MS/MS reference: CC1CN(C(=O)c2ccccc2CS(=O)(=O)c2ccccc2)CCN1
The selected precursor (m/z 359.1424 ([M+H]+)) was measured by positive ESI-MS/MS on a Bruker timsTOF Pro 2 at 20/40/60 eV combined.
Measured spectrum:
97.0111 214
125.0062 589
177.0708 105
195.0814 312
259.0435 487
359.1432 999
Collision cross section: 180.1
